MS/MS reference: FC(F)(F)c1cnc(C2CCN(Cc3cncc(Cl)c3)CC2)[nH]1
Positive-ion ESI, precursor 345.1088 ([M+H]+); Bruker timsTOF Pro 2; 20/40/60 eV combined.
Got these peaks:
{"mz": 80.050, "i": 3} C5H6N+
{"mz": 82.066, "i": 37} C5H8N+
{"mz": 90.034, "i": 7} C6H4N+
{"mz": 91.042, "i": 4}
{"mz": 92.050, "i": 3} C6H6N+
{"mz": 93.058, "i": 14}
{"mz": 96.081, "i": 3} C6H10N+
{"mz": 99.000, "i": 6}
{"mz": 117.026, "i": 4} C4H3F2N2+
{"mz": 126.011, "i": 25} C6H5ClN+
{"mz": 128.026, "i": 89} C6H7ClN+
{"mz": 137.032, "i": 12} C4H4F3N2+
{"mz": 163.048, "i": 2} C6H6F3N2+
{"mz": 198.084, "i": 14} C9H10F2N3+
{"mz": 207.069, "i": 4} C11H12ClN2+
{"mz": 218.091, "i": 100} C9H11F3N3+
{"mz": 325.104, "i": 4} C15H16ClF2N4+
{"mz": 345.110, "i": 73} C15H17ClF3N4+
